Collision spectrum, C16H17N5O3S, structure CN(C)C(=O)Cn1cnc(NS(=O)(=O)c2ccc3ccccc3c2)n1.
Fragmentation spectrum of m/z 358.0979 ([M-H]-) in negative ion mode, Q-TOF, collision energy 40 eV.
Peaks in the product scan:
358.096;5
271.030;18
231.023;15
221.084;2
208.075;100
207.068;43
206.029;3
191.017;76
181.064;3
167.062;3
152.051;4
143.050;15
142.067;3
127.055;81
CCS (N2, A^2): 183.1
